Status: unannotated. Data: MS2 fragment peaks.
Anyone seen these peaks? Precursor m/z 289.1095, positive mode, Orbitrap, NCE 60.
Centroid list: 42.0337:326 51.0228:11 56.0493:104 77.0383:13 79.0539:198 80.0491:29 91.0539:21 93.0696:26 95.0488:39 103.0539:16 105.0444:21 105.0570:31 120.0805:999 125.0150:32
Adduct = [M+H-H2O]+
Formula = C16H19ClN2O2
Smiles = Cn1cccc1C(O)CCNC(=O)Cc1ccccc1Cl
